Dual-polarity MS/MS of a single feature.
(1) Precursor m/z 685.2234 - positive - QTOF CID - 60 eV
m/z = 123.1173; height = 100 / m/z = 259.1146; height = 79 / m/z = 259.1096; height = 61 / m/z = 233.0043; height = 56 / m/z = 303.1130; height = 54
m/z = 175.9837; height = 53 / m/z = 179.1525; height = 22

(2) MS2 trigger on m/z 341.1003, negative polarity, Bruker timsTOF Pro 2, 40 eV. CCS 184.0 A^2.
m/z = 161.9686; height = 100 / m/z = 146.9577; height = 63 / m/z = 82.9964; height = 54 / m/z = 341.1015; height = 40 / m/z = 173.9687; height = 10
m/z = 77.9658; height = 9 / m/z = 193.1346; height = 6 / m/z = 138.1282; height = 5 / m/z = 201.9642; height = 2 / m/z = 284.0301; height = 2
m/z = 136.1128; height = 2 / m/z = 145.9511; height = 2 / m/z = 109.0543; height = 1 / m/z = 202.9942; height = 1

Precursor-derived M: 342.1081 from 685.2234 as [2M+H]+, 342.1076 from 341.1003 as [M-H]-.
1. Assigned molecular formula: C15H22N2O3S2
2. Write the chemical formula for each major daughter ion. from the [2M+H]+ precursor, 259.1096 C11H19N2O3S+; 233.0043 C7H9N2O3S2+; 179.1525 C11H19N2+; 175.9837 C5H6NO2S2+; 123.1173 C9H15+
3. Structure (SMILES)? CC(C)(C)C1=CCN(C(=O)CNS(=O)(=O)c2cccs2)CC1
4. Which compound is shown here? N-[2-(4-tert-butyl-1,2,3,6-tetrahydropyridin-1-yl)-2-oxoethyl]thiophene-2-sulfonamide
